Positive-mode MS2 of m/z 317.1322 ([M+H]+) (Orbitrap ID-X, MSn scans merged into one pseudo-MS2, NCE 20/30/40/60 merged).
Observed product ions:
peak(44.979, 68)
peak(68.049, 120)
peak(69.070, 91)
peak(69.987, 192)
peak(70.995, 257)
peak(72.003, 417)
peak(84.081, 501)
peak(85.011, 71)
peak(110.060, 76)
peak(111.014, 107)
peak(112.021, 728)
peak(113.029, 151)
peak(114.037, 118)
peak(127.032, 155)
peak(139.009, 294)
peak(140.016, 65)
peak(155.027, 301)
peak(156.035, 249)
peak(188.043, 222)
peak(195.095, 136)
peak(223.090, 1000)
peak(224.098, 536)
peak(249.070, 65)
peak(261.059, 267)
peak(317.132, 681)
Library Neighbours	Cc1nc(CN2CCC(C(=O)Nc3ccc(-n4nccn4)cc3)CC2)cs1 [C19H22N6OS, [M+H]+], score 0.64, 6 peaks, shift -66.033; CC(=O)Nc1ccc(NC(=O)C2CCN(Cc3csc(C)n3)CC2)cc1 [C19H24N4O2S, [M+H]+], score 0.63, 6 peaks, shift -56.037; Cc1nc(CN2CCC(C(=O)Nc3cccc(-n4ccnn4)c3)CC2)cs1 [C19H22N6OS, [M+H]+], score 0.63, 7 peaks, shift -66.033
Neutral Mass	316.1245
Candidate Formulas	C8H22FN6O2PS (+0.8 ppm), C17H20N2O2S (+1.2 ppm), C14H24ClF3S (+3.1 ppm); 25 CHNOPSFCl formulas within 5 ppm
Formula	C17H20N2O2S
Smiles	Cc1nc(COc2ccccc2)sc1C(=O)NC1CCCC1
